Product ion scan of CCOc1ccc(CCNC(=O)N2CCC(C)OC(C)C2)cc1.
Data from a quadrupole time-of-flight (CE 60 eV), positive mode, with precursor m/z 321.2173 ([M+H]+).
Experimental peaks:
m/z 70.066:96(C4H8N+) 77.039:55(C6H5+) 88.076:100(C4H10NO+) 91.055:44(C7H7+) 93.071:27(C7H9+) 103.055:53(C8H7+) 121.066:87(C8H9O+) 130.123:6(C7H16NO+).
CCS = 178.6
